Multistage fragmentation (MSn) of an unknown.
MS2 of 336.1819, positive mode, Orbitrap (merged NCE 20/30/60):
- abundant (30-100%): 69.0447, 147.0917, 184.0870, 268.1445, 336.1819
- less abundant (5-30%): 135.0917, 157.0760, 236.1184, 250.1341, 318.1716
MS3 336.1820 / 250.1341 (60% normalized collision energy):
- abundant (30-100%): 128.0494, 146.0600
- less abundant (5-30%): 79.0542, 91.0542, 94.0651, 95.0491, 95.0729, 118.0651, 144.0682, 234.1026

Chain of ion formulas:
C19H22N5O+, minus C3H6N2O gives C16H16N3+
Adduct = [M+H]+
Formula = C19H21N5O
Smiles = OC(c1ncc[nH]1)C1CCN(c2cnc(-c3ccccc3)cn2)CC1
